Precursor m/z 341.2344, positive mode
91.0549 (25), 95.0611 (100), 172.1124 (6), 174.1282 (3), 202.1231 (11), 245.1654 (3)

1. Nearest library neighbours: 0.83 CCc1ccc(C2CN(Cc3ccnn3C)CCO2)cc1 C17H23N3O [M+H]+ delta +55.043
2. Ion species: [M+H]+
3. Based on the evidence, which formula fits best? C20H28N4O
4. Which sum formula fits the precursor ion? C20H29N4O+
5. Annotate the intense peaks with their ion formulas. 202.1231 C13H16NO+, 95.0611 C5H7N2+, 91.0549 C7H7+
6. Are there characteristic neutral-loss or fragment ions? 91.0549 = benzyl/tropylium
7. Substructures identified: amide; tertiary amine; benzene ring; piperidine; pyrazole
8. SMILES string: CCN(Cc1cnn(C)c1)C(=O)C1CCN(Cc2ccccc2)CC1
9. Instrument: Bruker timsTOF Pro 2
10. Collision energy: 40 eV
11. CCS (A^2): 185.4
